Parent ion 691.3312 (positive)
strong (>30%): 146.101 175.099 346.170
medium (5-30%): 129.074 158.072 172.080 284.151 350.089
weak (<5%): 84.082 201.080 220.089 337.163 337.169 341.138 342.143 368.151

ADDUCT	[2M+H]+
FORMULA	C17H23N5OS
FRAGMENTS	346.170 C17H24N5OS+, 175.099 C9H11N4+, 146.101 C7H16NS+
RDBE	9
SMILES	CCSC1CCC(NC(=O)NCc2cccc(-n3cncn3)c2)C1
INSTRUMENT	Bruker timsTOF Pro 2
COLLISION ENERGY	40 eV
CCS	253.7
